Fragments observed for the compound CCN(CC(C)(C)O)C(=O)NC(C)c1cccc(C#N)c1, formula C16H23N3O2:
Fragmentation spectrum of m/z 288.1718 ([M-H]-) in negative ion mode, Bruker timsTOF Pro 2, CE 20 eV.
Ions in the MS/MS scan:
high (> 30 %): 171.056 230.130 288.172
mid (5–30 %): 102.035
low (≤ 5 %): 100.077
CCS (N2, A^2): 173.0
